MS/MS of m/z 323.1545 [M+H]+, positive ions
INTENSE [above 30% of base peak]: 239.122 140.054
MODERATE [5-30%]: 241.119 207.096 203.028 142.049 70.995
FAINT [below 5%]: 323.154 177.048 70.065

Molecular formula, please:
C15H22N4O2S
Which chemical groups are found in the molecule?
methoxy, tertiary amine, pyrrolidine, thiazole
SMILES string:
COC1CC(c2nc(C)no2)N(Cc2csc(C(C)C)n2)C1
Which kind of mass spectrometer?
Bruker timsTOF Pro 2
CE:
stepped 20/40/60 eV
Collision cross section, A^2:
173.6
